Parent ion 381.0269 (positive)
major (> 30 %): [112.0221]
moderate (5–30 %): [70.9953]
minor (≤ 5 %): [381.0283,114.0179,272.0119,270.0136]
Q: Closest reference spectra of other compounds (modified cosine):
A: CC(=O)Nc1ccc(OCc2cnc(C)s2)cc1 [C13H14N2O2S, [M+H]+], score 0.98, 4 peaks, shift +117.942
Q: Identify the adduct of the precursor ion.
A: [M+H]+
Q: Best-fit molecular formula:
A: C16H17BrN2O2S
Q: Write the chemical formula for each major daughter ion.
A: 270.0136 C11H13BrNO2+; 112.0221 C5H6NS+
Q: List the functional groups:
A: carboxylic acid, tertiary amine, benzene ring, pyrrolidine, thiazole, aryl bromide
Q: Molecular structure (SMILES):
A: Cc1ncc(CN2CC(C(=O)O)C(c3ccc(Br)cc3)C2)s1
Q: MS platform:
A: Bruker timsTOF Pro 2
Q: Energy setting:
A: 20/40/60 eV combined
Q: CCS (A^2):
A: 182.9
